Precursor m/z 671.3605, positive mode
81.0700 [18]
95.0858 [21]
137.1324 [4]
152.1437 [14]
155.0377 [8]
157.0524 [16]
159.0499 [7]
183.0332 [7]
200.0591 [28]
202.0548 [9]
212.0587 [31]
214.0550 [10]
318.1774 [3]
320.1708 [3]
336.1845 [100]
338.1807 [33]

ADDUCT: [2M+H]+
FORMULA: C18H26ClN3O
GROUPS: amide; pyrimidine; aryl chloride
SMILES: CC(C)c1ncc(Cl)c(C(=O)N2CCCCC3CCCCC32)n1
INSTRUMENT: Bruker timsTOF Pro 2
COLLISION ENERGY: 60 eV
CCS: 252.5
